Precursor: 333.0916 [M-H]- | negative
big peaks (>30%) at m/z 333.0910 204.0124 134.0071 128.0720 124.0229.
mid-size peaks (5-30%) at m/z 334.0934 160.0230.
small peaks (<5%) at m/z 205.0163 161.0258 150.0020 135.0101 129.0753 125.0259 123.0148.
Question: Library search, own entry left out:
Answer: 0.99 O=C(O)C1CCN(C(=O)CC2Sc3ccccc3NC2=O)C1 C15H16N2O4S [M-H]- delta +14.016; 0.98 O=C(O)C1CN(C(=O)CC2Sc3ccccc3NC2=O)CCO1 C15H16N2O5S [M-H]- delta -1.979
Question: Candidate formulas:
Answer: C16H18N2O4S (+0.4 ppm), C14H20F2N2OS2 (+1.1 ppm), C17H19FN2S2 (+4.5 ppm), C12H20ClN4O3P (+8.1 ppm); 85 CHNOPSFCl formulas within 10 ppm
Question: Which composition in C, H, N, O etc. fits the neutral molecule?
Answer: C16H18N2O4S
Question: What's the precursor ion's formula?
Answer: C16H17N2O4S-
Question: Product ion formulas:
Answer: 204.0124 C10H6NO2S-, 160.0230 C9H6NS-, 150.0020 C7H4NOS-, 134.0071 C7H4NS-, 128.0720 C6H10NO2-, 124.0229 C6H6NS-
Question: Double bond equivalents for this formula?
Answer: 9
Question: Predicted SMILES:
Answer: CC1(C(=O)O)CCN(C(=O)CC2Sc3ccccc3NC2=O)C1
Question: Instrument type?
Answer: Bruker timsTOF Pro 2
Question: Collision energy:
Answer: 20/40/60 eV combined
Question: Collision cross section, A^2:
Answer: 170.8
